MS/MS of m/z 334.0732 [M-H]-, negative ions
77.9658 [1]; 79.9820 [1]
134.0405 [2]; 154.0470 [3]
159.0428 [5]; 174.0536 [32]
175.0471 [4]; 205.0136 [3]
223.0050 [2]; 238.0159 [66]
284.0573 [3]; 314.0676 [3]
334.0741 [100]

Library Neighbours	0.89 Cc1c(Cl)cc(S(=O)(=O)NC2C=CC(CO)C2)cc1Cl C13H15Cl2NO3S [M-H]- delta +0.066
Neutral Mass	335.0803
Formula	C14H16F3NO3S
Precursor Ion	C14H15F3NO3S-
Fragments	238.0159 C8H7F3NO2S-, 205.0136 C8H7F2O2S-, 159.0428 C8H6F3-
Smiles	Cc1ccc(S(=O)(=O)NC2C=CC(CO)C2)cc1C(F)(F)F
Name	N-[(1S,4R)-4-(hydroxymethyl)cyclopent-2-en-1-yl]-4-methyl-3-(trifluoromethyl)benzene-1-sulfonamide
Instrument	Bruker timsTOF Pro 2
Collision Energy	20/40/60 eV combined
Ccs	170.8
